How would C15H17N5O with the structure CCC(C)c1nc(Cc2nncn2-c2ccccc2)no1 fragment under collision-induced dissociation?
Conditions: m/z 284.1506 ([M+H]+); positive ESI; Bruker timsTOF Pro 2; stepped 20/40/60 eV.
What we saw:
> 77.039: 12
> 91.055: 3
> 102.035: 2
> 104.050: 6
> 119.061: 3
> 129.046: 4
> 131.061: 6
> 146.072: 27
> 156.056: 9
> 158.072: 8
> 173.083: 18
> 183.067: 12
> 185.083: 6
> 200.094: 16
> 201.087: 3
> 210.078: 10
> 266.141: 8
> 284.152: 100
CCS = 171.0
